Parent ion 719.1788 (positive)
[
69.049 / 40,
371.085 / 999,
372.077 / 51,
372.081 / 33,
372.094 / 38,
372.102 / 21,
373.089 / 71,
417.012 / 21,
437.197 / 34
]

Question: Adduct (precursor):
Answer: [2M+Na]+
Question: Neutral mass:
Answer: 348.0944
Question: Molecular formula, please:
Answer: C17H17FN2O3S
Question: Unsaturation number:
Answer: 10
Question: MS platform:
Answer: Bruker timsTOF Pro 2
Question: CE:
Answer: 20 eV
Question: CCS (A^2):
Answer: 250.3
